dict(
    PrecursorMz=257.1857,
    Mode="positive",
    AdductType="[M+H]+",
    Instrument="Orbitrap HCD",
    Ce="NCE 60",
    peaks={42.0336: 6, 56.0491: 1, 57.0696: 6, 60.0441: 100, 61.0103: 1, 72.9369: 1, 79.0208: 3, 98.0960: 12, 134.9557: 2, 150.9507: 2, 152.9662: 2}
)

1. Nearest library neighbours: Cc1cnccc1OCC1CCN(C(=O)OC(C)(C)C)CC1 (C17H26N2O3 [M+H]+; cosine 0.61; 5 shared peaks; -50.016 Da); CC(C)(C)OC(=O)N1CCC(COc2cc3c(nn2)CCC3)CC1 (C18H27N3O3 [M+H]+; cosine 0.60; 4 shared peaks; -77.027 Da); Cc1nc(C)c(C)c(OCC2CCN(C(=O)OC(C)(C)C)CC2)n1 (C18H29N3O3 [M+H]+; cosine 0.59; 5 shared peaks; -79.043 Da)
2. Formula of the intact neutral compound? C13H24N2O3
3. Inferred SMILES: CC(C)(C)OC(=O)N1CCC2(CC1)CC(N)CO2
